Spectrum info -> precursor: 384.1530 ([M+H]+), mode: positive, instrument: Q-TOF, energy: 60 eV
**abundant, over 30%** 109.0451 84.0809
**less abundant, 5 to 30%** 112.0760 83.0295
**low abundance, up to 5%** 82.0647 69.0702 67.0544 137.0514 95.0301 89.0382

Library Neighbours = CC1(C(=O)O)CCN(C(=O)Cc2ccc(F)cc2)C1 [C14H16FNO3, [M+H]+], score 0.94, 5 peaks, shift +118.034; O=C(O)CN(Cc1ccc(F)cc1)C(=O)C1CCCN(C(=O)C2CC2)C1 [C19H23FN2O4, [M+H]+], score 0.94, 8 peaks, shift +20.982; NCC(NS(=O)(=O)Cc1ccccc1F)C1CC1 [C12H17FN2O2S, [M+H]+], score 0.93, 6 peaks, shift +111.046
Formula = C21H19F2N3O2
Fragments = 112.0760 C6H10NO+; 109.0451 C7H6F+; 84.0809 C5H10N+
Smiles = O=C(Cc1ccccc1F)N1CCCC(c2nc(-c3ccc(F)cc3)no2)C1
